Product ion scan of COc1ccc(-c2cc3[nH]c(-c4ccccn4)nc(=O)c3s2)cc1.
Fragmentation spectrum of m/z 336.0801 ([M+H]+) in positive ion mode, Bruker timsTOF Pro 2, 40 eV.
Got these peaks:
s, above 30% of base peak: m/z 232.043 293.063 321.057 336.081
m, 5-30%: m/z 160.077 177.038 189.027
w, below 5%: m/z 145.066 204.049 217.020
CCS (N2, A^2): 176.5
